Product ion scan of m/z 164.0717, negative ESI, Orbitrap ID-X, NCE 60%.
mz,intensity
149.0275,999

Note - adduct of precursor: [M-H]-. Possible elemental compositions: C9H11NO2 (0.0 ppm). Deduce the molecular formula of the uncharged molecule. C9H11NO2.
